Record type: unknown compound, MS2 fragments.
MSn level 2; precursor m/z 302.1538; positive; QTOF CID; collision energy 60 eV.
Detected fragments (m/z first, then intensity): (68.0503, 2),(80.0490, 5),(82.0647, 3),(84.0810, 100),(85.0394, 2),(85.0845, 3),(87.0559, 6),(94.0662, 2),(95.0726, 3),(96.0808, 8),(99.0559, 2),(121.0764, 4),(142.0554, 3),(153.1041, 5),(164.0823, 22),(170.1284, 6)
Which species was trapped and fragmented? [M+H]+
Best-fit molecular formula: C13H23N3O3S
Structure, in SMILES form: N1(C2CCCN(S(=O)(=O)CC3(C)CC3)C2)CCNC1=O
